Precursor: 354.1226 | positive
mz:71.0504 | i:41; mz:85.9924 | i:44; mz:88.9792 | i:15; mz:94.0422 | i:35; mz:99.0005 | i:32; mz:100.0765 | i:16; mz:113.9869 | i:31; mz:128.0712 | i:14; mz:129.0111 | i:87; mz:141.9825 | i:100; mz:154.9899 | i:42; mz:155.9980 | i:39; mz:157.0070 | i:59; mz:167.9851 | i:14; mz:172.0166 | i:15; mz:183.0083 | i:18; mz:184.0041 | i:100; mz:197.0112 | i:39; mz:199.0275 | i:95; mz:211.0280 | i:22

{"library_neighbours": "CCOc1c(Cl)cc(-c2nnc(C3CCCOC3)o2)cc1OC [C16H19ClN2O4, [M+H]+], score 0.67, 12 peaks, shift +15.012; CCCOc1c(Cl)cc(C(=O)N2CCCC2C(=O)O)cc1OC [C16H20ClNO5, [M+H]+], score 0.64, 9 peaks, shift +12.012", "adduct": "[M+H]+", "candidate_formulas": "C16H20ClN3O4 (+3.1 ppm), C14H22ClF2N3OS (+3.7 ppm), C11H21Cl2N7O2 (+5.5 ppm), C14H24FNO4S2 (+6.4 ppm); 81 CHNOPSFCl formulas within 10 ppm", "formula": "C16H20ClN3O4", "precursor_ion": "C16H21ClN3O4+", "fragments": "211.0280 C9H8ClN2O2+; 199.0275 C8H8ClN2O2+; 157.0070 C7H6ClO2+; 154.9899 C7H4ClO2+; 129.0111 C6H6ClO+; 100.0765 C5H10NO+; 71.0504 C4H7O+", "rdbe": "8", "smiles": "CCOc1c(Cl)cc(-c2noc(C3OCCC3CN)n2)cc1OC", "instrument": "Bruker timsTOF Pro 2", "collision_energy": "60 eV", "ccs": "191.8"}
